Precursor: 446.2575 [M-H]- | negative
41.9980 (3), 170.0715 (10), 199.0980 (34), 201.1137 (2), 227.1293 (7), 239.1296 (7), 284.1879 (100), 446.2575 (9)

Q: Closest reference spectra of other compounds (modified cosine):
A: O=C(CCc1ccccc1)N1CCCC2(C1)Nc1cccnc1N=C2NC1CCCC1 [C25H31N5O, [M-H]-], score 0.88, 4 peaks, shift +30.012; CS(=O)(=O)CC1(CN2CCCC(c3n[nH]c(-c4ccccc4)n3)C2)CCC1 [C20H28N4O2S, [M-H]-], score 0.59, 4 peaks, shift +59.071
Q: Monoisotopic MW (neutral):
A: 447.2634
Q: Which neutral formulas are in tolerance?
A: C19H39F2NO8 (+0.9 ppm), C25H38ClN3O2 (-1.1 ppm), C20H38ClF4N3O (+1.8 ppm), C20H35F2N5O4 (-2.1 ppm), C26H33N5O2 (+3.0 ppm); 38 CHNOPSFCl formulas within 5 ppm
Q: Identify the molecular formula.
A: C26H33N5O2
Q: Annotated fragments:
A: 284.1879 C16H22N5-, 239.1296 C14H15N4-, 227.1293 C13H15N4-, 199.0980 C11H11N4-, 170.0715 C10H8N3-
Q: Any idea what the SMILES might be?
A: CCOc1ccc(CC(=O)N2CCC3(CC2)Nc2cccnc2N=C3NC2CCCC2)cc1
Q: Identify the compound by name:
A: 1-[3'-(CYCLOPENTYLAMINO)-1'H-SPIRO[PIPERIDINE-4,2'-PYRIDO[2,3-B]PYRAZIN]-1-YL]-2-(4-ETHOXYPHENYL)ETHAN-1-ONE
Q: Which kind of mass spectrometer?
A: Orbitrap ID-X
Q: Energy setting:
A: merged NCE 20/30/60
